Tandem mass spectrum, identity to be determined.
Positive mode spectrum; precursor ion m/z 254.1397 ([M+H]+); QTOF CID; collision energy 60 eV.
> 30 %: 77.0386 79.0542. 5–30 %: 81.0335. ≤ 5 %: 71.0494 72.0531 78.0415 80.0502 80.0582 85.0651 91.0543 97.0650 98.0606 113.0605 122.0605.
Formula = C13H19NO4
Smiles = COC(=O)C1CCC1C(=O)NC1CC2CCC1O2
